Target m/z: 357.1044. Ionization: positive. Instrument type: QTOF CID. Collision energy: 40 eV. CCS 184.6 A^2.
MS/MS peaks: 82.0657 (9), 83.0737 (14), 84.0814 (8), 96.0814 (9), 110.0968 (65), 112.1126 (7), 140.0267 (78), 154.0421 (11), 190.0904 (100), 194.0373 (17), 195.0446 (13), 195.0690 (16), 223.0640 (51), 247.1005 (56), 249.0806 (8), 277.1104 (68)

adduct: [M+H]+
candidate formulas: C15H13FN8S (+0.9 ppm), C16H21ClN2O3S (+2.8 ppm), C17H11F3N6 (-7.3 ppm), C8H20Cl2F2N6O3 (+8.2 ppm); 113 CHNOPSFCl formulas within 10 ppm
formula: C16H21ClN2O3S
fragments: 277.1104 C15H18ClN2O+; 247.1005 C14H16ClN2+; 190.0904 C8H16NO2S+; 140.0267 C7H7ClN+; 110.0968 C7H12N+
smiles: CS(=O)(=O)C1CCCN(C2CCN(c3cccc(Cl)c3)C2=O)C1
